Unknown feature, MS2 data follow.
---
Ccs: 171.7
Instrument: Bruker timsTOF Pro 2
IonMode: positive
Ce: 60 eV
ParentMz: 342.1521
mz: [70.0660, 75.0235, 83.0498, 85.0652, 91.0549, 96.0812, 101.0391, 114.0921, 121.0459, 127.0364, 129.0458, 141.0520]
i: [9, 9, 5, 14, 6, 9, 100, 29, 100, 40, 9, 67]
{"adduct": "[M+H]+", "neutral_mass": "341.1439", "precursor_ion": "C17H22F2NO4+", "fragments": "141.0520 C8H7F2+, 127.0364 C7H5F2+, 101.0391 C8H5+", "formula": "C17H21F2NO4", "rdbe": "7", "smiles": "O=C(O)CCN(CC1CCCO1)C(=O)CCc1cc(F)ccc1F"}
